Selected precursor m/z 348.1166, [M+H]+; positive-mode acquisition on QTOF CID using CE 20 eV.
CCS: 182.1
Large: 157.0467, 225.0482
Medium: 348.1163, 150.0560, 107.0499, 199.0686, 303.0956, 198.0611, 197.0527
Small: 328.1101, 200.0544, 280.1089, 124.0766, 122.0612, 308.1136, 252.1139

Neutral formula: C17H15F2N3O3
Looking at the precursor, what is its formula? C17H16F2N3O3+
Annotate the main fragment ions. 328.1101 C17H15FN3O3+; 225.0482 C10H7F2N2O2+; 199.0686 C9H9F2N2O+; 198.0611 C9H8F2N2O+; 197.0527 C9H7F2N2O+; 157.0467 C8H7F2O+
SMILES: FC(F)Oc1ccc(Cc2noc(-c3noc4c3CCCC4)n2)cc1
